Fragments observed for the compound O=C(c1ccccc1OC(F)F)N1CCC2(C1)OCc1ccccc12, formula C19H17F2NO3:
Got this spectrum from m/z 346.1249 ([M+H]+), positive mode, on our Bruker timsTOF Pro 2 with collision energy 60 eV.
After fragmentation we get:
mz,intensity
75.024,16
77.039,10
91.055,19
95.030,100
103.055,25
115.055,10
117.070,8
121.029,19
123.025,54
123.061,16
131.086,9
150.072,22
